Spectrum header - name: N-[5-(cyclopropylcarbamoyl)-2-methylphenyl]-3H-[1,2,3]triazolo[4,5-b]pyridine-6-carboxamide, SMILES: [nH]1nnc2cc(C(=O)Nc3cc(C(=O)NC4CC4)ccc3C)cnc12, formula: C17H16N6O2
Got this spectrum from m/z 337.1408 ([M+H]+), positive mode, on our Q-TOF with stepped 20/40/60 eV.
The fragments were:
**Large [> 30 %]** 119.0244, 252.0775, 280.0838 [C14H10N5O2+]
**Medium [5–30 %]** 77.0393 [C6H5+], 91.0294, 106.0655 [C7H8N+], 179.0610, 206.0720
CCS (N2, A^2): 189.7
